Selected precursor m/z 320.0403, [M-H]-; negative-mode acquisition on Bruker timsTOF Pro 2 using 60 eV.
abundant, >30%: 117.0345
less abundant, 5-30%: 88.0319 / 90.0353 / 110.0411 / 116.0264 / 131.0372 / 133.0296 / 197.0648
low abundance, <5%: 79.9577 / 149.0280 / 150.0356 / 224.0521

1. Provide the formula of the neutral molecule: C15H12FNO4S
2. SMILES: O=S(=O)(Nc1c(F)cccc1CO)c1cc2ccccc2o1
